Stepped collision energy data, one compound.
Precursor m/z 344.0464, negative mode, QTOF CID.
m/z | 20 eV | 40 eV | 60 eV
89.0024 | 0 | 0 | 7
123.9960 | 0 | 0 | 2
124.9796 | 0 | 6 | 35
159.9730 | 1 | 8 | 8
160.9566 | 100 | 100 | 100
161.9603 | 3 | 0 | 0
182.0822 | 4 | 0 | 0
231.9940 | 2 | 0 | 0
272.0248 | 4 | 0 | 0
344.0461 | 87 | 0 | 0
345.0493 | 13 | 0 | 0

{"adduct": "[M-H]-", "formula": "C15H17Cl2NO4", "smiles": "CC(Oc1ccc(Cl)cc1Cl)C(=O)NC1CCCC1C(=O)O"}
